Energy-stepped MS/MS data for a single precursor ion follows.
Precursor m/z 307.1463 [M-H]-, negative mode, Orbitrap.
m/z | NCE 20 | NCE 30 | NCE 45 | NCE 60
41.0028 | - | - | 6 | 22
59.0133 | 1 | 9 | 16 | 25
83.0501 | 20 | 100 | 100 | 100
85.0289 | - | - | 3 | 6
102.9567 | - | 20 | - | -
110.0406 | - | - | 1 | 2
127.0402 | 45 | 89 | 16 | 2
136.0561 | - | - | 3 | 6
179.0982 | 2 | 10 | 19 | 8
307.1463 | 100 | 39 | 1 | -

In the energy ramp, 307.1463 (C16H20FN2O3-) starts as the base peak and 83.0501 (C5H7O-) ends as it.
- Based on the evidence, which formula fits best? C16H21FN2O3
- Which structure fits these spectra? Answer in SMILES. CC(CC(=O)O)CC(=O)N1CCN(c2ccc(F)cc2)CC1
- Which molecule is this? 5-[4-(4-fluorophenyl)piperazin-1-yl]-3-methyl-5-oxopentanoic acid
